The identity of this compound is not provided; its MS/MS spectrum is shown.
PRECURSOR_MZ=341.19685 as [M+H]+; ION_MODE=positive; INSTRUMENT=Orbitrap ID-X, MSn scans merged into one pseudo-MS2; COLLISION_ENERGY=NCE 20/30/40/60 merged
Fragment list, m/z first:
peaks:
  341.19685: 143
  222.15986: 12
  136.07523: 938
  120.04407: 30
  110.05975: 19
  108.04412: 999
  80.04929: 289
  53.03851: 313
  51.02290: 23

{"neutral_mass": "340.1899", "formula": "C19H24N4O2", "name": "1-{4-[(6-ETHOXYPYRIDIN-3-YL)METHYL]PIPERAZIN-1-YL}-2-(PYRIDIN-3-YL)ETHAN-1-ONE", "smiles": "CCOc1ccc(CN2CCN(C(=O)Cc3cccnc3)CC2)cn1"}
